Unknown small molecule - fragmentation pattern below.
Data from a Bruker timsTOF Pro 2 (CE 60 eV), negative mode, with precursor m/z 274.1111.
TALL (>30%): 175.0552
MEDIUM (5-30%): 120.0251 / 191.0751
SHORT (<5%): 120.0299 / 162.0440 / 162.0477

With [M-H]- as the ion type, we get M = 274.1111 + 1.0073 = 275.1184.
Elemental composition C13H14FN5O (+0.5 ppm, RDBE 9), picked from 19 formulas within 10 ppm.
With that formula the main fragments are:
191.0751 C9H8FN4-, loss of C4H5NO
120.0299 C4H2N5-, loss of C9H11FO
Each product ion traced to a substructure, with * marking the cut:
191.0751 *NCc1nc(-c2ccc(F)cc2)n[nH]1
Hence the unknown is C=CCNC(=O)NCc1nc(-c2ccc(F)cc2)n[nH]1, corresponding to C13H14FN5O.
